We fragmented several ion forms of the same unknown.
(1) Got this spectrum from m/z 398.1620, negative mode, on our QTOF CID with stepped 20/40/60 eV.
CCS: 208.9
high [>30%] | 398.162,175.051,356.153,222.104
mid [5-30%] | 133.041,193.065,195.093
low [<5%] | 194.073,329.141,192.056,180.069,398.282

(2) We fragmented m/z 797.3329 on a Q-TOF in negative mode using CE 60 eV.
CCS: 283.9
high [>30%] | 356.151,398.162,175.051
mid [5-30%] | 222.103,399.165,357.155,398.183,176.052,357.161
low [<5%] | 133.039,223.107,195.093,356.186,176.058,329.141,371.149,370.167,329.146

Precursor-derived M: 399.1693 from 398.1620 as [M-H]-; 399.1701 from 797.3329 as [2M-H]-.
FORMULA	C23H21N5O2
FRAGMENTS	from the [2M-H]- precursor, 398.162 C23H20N5O2-; 356.151 C21H18N5O-; 222.103 C14H12N3-; 175.051 C9H7N2O2-; 133.039 C7H5N2O-
SMILES	CCn1ncc2c(C(=O)Nc3cccc(NC(C)=O)c3)cc(-c3ccccc3)nc21
